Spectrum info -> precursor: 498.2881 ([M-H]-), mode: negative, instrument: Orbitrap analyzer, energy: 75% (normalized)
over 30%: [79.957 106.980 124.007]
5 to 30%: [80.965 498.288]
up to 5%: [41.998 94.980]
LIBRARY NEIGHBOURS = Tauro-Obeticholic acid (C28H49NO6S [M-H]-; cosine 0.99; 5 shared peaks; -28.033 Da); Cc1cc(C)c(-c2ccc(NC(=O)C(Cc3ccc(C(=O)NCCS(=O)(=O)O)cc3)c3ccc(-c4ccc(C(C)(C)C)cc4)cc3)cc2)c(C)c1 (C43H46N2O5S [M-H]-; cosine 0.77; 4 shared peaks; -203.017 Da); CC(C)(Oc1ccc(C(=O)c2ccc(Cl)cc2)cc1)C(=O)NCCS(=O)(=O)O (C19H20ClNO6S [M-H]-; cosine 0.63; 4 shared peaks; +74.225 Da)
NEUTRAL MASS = 499.2968
FORMULA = C26H45NO6S
FRAGMENTS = 124.007 C2H6NO3S-; 106.980 C2H3O3S-; 79.957 O3S-
CLASS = Lipids and lipid-like molecules > Steroids and steroid derivatives > Bile acids, alcohols and derivatives
NP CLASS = Terpenoids / Steroids
SMILES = OC1CCC2(C)C(C1)CC(O)C1C2CCC2(C)C(C(C)CCC(=O)NCCS(=O)(=O)O)CCC12
MAIN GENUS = Homo
